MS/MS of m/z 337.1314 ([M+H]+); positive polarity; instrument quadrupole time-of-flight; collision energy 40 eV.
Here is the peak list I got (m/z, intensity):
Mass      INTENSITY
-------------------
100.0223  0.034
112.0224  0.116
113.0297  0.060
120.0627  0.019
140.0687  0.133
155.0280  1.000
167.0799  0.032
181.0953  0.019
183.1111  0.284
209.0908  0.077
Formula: C13H19F3N4OS. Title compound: N-[(2-methyl-1,3-thiazol-5-yl)methyl]-4-(1,1,1-trifluoropropan-2-yl)piperazine-1-carboxamide. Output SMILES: Cc1ncc(CNC(=O)N2CCN(C(C)C(F)(F)F)CC2)s1.
